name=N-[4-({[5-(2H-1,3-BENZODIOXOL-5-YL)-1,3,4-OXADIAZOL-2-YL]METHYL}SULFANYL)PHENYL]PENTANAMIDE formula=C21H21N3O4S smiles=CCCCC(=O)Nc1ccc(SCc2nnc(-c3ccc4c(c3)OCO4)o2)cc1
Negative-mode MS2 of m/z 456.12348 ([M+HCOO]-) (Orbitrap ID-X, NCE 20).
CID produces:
TALL [> 30 %] | 207.07228 [C11H13NOS-], 410.11789 [C21H20N3O4S-]
MEDIUM [5–30 %] | 44.99806 [CHO2-]
